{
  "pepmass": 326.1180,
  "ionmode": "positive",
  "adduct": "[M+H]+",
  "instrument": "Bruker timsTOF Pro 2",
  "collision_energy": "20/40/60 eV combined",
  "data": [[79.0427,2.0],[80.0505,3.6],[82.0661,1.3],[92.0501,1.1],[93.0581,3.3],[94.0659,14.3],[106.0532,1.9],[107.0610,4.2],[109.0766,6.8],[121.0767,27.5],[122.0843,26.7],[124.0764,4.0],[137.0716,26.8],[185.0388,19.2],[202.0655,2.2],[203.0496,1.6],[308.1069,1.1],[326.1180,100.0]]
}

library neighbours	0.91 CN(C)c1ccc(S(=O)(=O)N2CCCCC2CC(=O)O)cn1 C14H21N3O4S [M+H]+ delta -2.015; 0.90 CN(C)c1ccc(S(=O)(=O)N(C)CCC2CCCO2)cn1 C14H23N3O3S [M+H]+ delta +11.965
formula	C14H19N3O4S
precursor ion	C14H20N3O4S+
fragments	185.0388 C7H9N2O2S+; 122.0843 C7H10N2+; 121.0767 C7H9N2+
rdbe	7
smiles	C1CC2CC(C(=O)O)C1N2S(=O)(=O)c1ccc(N(C)C)nc1
name	7-{[6-(dimethylamino)pyridin-3-yl]sulfonyl}-7-azabicyclo[2.2.1]heptane-2-carboxylic acid
